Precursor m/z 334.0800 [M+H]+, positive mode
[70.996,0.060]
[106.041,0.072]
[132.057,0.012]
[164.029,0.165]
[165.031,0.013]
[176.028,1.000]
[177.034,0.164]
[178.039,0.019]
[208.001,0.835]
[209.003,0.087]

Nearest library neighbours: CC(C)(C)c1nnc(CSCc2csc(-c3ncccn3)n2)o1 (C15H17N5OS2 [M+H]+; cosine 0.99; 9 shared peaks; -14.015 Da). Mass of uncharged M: 333.0718. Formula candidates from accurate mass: C10H18ClF2N3O3S (+0.5 ppm), C12H22Cl2FNO2S (-1.5 ppm), C14H15N5OS2 (+2.8 ppm), C11H16F4NO4P (-7.8 ppm), C12H16ClF4NO3 (-8.3 ppm); 82 CHNOPSFCl formulas within 10 ppm. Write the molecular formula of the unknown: C14H15N5OS2. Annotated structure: S(Cc1csc(-c2ncccn2)n1)C(C)c1nnc(CC)o1. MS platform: Bruker timsTOF Pro 2. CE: 40 eV.
